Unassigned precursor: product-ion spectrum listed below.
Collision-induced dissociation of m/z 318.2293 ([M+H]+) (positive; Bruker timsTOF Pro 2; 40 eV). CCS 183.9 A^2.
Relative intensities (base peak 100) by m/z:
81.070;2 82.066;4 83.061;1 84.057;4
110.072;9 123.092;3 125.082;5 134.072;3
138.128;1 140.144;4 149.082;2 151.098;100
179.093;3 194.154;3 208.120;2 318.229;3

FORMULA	C17H27N5O
GROUPS	amide; tertiary amine
SMILES	Cc1nnc2n1CC(C(=O)N1CC=C(C(C)(C)C)CC1)N(C)C2
